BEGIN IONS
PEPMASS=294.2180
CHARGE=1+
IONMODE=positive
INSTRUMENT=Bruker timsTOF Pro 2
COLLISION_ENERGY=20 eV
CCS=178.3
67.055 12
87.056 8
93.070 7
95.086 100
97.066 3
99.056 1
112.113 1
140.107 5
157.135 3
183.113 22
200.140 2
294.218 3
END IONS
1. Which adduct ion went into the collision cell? [M+H]+
2. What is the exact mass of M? 293.2103
3. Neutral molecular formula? C16H27N3O2
4. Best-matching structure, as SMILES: O=C(NCCNC(=O)C1CCCC1)NC(C1CC1)C1CC1
